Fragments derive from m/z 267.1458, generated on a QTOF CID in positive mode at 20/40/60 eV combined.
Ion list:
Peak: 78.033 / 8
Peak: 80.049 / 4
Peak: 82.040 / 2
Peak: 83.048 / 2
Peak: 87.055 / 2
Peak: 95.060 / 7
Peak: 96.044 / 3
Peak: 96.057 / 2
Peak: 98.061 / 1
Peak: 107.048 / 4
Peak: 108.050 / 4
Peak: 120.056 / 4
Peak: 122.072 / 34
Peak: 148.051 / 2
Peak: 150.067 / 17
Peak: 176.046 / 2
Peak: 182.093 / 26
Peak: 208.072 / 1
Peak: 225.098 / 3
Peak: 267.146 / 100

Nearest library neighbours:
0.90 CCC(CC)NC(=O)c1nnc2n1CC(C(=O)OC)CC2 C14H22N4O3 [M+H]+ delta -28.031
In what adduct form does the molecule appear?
[M+H]+
If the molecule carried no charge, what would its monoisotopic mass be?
266.1379
Possible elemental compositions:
C9H19FN4O4 (-1.9 ppm), C12H18N4O3 (+2.4 ppm), C10H23N2O4P (-3.8 ppm), C10H15FN8 (-6.9 ppm), C11H22O7 (+7.4 ppm); 11 CHNOPSFCl formulas within 10 ppm
Give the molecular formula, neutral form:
C12H18N4O3
Structure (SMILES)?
N(C(=O)c1nnc2n1CC(C(=O)OC)CC2)C(C)C
